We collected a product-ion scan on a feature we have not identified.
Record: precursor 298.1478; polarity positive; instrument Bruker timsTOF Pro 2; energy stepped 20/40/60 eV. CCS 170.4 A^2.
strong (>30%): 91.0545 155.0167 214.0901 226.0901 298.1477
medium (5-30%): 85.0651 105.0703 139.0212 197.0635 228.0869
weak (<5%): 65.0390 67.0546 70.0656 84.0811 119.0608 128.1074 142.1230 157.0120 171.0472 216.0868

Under [M+H]+, neutral M equals 298.1478 - 1.0073 = 297.1405 Da.
Elemental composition C15H23NO3S (+2.2 ppm, RDBE 5), picked from 20 formulas within 10 ppm.
Reading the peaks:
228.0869 C14H14NS+, loss of CH10O3
226.0901 C11H16NO2S+, loss of C4H8O
214.0901 C10H16NO2S+, loss of C5H8O
155.0167 C7H7O2S+, loss of C8H17NO
139.0212 C7H7OS+, loss of C8H17NO2
91.0545 C7H7+, loss of C8H17NO3S
85.0651 C5H9O+, loss of C10H15NO2S
Product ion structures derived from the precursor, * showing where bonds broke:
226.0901 *C(*)NC(C)CS(=O)(=O)c1ccc(C)cc1
214.0901 *NC(C)CS(=O)(=O)c1ccc(C)cc1
155.0167 *S(=O)(=O)c1ccc(C)cc1
91.0545 *c1ccc(C)cc1
Compound: Cc1ccc(S(=O)(=O)CC(C)NC2CCOCC2)cc1; Formula: C15H23NO3S
